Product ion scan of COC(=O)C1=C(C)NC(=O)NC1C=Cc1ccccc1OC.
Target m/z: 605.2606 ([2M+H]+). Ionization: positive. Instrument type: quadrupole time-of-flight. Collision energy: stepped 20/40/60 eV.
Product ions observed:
303.1344:93[C16H19N2O4+] 260.1287:20[C15H18NO3+] 254.0823:21[C15H12NO3+] 228.1027:57[C14H14NO2+] 188.0718:21[C11H10NO2+] 169.0617:100[C7H9N2O3+] 145.0652:17[C10H9O+] 137.0354:17[C6H5N2O2+]
Ion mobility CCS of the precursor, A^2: 240.5
